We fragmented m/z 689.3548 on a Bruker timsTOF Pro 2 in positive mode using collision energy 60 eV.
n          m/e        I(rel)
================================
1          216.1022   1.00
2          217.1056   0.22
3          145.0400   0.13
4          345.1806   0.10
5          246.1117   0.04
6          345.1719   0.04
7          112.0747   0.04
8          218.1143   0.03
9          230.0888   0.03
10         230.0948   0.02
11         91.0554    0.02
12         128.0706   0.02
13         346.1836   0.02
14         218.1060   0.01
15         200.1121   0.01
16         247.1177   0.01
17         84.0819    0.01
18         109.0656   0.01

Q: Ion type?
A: [2M+H]+
Q: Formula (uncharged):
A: C19H24N2O4
Q: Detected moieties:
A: carboxylic acid, amide, lactam, benzene ring, piperidine
Q: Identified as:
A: 1-{4-[(2-oxopiperidin-1-yl)methyl]benzoyl}piperidine-4-carboxylic acid
Q: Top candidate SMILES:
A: c1(C(=O)N2CCC(C(=O)O)CC2)ccc(CN2CCCCC2=O)cc1
